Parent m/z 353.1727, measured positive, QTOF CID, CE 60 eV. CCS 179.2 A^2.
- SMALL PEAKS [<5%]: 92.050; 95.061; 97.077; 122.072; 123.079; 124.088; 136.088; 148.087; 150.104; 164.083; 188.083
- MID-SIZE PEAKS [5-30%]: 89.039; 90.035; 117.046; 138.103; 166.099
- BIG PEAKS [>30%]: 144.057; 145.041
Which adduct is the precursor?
[M+H]+
Formula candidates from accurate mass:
C18H20N6O2 (+1.8 ppm), C10H24F4N6OS (-4.0 ppm), C23H22F2O (+4.4 ppm), C13H18F2N10 (-8.4 ppm); 58 CHNOPSFCl formulas within 10 ppm
From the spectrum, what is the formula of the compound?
C18H20N6O2
What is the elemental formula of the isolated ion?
C18H21N6O2+
Annotate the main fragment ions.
145.041 C8H5N2O+, 144.057 C8H6N3+, 138.103 C7H12N3+, 117.046 C7H5N2+, 90.035 C6H4N+
What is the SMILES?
CN(C)c1nccc(C2CN(C(=O)c3n[nH]c4ccccc34)CCO2)n1
